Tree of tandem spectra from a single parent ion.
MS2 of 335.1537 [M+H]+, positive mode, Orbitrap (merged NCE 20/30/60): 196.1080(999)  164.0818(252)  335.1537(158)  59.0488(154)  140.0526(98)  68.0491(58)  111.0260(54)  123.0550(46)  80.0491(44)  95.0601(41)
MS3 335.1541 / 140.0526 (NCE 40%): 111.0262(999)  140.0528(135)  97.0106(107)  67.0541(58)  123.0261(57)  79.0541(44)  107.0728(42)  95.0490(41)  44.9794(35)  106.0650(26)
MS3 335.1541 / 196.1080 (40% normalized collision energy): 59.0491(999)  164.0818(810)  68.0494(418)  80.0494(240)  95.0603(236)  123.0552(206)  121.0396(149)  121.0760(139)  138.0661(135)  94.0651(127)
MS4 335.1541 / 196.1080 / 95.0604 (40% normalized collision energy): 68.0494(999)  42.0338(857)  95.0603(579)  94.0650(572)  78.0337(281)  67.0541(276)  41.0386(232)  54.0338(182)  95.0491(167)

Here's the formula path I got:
C16H23N4O2S+, minus C9H13N3O2 gives C7H10NS+
C16H23N4O2S+, minus C7H9NS gives C9H14N3O2+, minus C4H7NO2 gives C5H7N2+
{"formula": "C16H22N4O2S", "smiles": "COCCn1nc(C)c(NC(=O)N2CCc3sccc3C2)c1C"}
